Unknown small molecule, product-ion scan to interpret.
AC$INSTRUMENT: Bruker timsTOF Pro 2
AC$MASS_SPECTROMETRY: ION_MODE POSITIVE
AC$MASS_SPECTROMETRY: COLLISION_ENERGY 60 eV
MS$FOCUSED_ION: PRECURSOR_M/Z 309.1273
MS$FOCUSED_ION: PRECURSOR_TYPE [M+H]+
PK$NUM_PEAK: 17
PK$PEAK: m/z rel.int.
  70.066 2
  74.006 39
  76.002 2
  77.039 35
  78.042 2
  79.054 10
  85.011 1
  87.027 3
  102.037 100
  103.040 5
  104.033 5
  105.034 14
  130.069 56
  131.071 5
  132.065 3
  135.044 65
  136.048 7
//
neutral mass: 308.1195
precursor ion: C15H21N2O3S+
fragments: 135.044 C8H7O2+; 130.069 C6H12NS+; 102.037 C4H8NS+; 77.039 C6H5+; 74.006 C2H4NS+
diagnostic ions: 135.044 = methylenedioxybenzyl or methoxybenzoyl; 77.039 = phenyl
formula: C15H20N2O3S
rdbe: 7
groups: amide; tertiary amine; thioether; benzene ring
name: N-[(1,3-dioxaindan-5-yl)methyl]-2-(thiomorpholin-4-yl)propanamide
smiles: CC(C(=O)NCc1ccc2c(c1)OCO2)N1CCSCC1
